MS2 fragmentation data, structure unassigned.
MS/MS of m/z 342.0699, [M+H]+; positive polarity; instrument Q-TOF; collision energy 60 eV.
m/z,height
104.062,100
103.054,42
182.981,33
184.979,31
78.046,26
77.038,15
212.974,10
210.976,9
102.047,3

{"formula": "C15H20BrNO3", "smiles": "Cc1cc(C(=O)N2CC(CO)OCC2C)c(C)cc1Br"}
